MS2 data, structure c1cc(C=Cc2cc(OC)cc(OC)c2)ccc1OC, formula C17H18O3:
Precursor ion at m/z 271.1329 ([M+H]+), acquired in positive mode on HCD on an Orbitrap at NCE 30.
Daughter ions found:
91.0541 406 C7H7+
105.0696 145 C8H9+
111.0441 194
119.0854 97 C9H11+
121.0647 460 C8H9O+
133.0649 87 C9H9O+
135.0804 444 C9H11O+
137.0598 139 C8H9O2+
147.0804 999 C10H11O+
149.0592 99 C9H9O2+
151.0753 103 C9H11O2+
159.0802 155
163.0755 137 C10H11O2+
177.0910 90
224.0835 164 C15H12O2+
239.1074 231 C16H15O2+
240.1148 250 C16H16O2+
256.1099 184 C16H16O3+
271.1338 556 C17H19O3+
